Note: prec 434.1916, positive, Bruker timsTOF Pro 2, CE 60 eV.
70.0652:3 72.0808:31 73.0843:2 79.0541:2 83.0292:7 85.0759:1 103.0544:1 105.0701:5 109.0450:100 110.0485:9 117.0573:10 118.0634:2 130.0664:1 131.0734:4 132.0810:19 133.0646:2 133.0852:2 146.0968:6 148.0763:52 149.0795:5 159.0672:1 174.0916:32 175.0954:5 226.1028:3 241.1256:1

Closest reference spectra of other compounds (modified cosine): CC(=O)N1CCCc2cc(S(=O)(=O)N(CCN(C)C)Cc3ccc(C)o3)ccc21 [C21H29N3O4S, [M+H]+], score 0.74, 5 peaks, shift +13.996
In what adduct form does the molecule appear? [M+H]+
Which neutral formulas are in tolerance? C22H28FN3O3S (+1.8 ppm), C15H32ClN3O9 (+3.7 ppm), C14H24F5N7O3 (-4.1 ppm); 145 CHNOPSFCl formulas within 10 ppm
Suggest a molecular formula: C22H28FN3O3S
Peak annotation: 174.0916 C11H12NO+, 109.0450 C7H6F+, 72.0808 C4H10N+
Structure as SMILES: c12ccc(S(=O)(=O)N(CCN(C)C)Cc3ccccc3F)cc1CC(C)N2C(C)=O
